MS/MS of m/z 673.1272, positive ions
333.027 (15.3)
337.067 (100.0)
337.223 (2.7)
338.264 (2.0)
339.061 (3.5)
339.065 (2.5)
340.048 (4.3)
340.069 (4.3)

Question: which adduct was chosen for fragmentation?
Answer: [2M+H]+
Question: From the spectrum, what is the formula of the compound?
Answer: C15H16N2O3S2
Question: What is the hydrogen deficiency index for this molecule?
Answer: 9
Question: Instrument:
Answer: Bruker timsTOF Pro 2
Question: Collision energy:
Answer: 20 eV
